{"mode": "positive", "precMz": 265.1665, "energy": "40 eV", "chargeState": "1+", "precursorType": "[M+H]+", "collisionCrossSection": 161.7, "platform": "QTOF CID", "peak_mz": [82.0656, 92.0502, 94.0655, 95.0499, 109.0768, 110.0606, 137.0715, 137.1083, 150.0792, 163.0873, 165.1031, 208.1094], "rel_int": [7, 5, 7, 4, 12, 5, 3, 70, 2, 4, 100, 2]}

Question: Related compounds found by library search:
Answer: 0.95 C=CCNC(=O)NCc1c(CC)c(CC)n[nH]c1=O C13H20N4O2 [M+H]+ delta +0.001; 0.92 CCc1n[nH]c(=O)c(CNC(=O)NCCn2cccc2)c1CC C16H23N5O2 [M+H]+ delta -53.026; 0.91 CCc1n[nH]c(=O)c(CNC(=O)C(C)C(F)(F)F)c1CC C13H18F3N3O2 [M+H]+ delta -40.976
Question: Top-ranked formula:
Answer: C13H20N4O2
Question: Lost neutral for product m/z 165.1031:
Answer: C4H8N2O
Question: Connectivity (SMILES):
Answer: CCc1n[nH]c(=O)c(CNC(=O)NC2CC2)c1CC
